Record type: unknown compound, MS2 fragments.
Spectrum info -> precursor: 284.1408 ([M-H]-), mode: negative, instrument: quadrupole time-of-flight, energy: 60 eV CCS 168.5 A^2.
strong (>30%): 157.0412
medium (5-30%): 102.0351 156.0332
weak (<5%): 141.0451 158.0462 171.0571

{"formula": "C16H19N3O2", "smiles": "N#Cc1c2c(cn(CC(=O)NCC3CCC3)c1=O)CCC2"}
